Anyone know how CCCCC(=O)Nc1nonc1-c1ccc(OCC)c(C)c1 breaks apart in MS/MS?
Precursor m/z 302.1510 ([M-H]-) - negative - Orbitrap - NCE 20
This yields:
m_z = [41.9980, 125.0714, 141.0664, 302.1510];
rel_int = [100, 16, 29, 48];
